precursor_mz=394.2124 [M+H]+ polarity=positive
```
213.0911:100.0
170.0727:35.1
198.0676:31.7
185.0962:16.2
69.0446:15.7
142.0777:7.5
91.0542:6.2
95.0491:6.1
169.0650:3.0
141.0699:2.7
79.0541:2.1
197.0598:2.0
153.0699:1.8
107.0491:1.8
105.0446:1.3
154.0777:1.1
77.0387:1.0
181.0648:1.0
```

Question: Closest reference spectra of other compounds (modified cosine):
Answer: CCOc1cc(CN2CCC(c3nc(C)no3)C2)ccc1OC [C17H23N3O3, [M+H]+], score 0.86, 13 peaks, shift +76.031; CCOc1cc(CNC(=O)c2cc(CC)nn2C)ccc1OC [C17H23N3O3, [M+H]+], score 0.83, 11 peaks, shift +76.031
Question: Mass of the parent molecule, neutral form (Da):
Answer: 393.2052
Question: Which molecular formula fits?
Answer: C23H27N3O3
Question: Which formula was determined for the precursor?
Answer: C23H28N3O3+
Question: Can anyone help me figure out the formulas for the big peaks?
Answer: 213.0911 C14H13O2+; 198.0676 C13H10O2+; 185.0962 C13H13O+; 170.0727 C12H10O+; 69.0446 C3H5N2+
Question: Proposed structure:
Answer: COc1ccccc1Oc1ccc(CNC2CC(Cn3ccnc3)CC2O)cc1
Question: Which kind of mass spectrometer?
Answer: Orbitrap ID-X
Question: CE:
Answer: NCE 60
